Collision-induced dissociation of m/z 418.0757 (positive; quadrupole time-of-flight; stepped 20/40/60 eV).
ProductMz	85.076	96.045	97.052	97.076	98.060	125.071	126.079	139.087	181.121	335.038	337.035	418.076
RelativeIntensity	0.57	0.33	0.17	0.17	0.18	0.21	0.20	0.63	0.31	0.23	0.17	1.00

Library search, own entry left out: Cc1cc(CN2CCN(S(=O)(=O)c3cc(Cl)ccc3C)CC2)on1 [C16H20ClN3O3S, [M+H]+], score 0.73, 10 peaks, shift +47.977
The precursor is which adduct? [M+H]+
MolecularFormula: C17H21Cl2N3O3S
Ion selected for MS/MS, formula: C17H22Cl2N3O3S+
SMILES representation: Cc1cc(CN2CCN(S(=O)(=O)c3c(C)c(Cl)cc(C)c3Cl)CC2)on1
Which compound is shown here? 1-(2,5-dichloro-3,6-dimethylbenzenesulfonyl)-4-[(3-methyl-1,2-oxazol-5-yl)methyl]piperazine
